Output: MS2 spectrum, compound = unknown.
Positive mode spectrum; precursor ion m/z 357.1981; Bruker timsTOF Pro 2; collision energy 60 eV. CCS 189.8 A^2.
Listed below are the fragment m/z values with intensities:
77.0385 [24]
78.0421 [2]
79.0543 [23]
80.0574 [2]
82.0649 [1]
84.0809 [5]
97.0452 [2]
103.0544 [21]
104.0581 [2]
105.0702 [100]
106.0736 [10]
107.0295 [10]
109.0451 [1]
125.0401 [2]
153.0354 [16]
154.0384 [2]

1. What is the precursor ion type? [M+H]+
2. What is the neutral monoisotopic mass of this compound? 356.1900
3. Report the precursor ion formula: C21H26FN2O2+
4. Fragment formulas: 105.0702 C8H9+, 79.0543 C6H7+, 77.0385 C6H5+
5. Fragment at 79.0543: C6H7+
6. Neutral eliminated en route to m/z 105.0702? C13H17FN2O2
7. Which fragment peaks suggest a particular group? 84.0809 = tetrahydropyridinium (piperidine type); 77.0385 = phenyl
8. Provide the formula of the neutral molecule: C21H25FN2O2
9. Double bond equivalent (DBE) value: 10
10. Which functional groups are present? amide, alcohol, tertiary amine, benzene ring, piperidine, aryl fluoride
11. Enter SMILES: CC(c1ccccc1)N1CCC(NC(=O)c2ccc(CO)c(F)c2)CC1
